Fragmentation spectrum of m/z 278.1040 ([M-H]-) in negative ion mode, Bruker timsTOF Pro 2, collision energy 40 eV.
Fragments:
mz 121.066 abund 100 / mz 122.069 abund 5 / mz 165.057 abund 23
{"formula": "C14H17NO5", "smiles": "COCc1ccc(C(=O)N2CCOCC2C(=O)O)cc1"}
